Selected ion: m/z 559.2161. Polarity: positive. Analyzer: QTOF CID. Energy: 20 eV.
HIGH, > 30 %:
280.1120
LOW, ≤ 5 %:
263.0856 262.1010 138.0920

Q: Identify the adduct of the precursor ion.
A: [2M+H]+
Q: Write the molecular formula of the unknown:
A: C13H17N3O2S
Q: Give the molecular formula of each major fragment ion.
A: 138.0920 C8H12NO+
Q: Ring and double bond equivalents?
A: 7
Q: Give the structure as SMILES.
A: Cc1cc(C(=O)NC2CCC(=O)NC2C2CC2)ns1
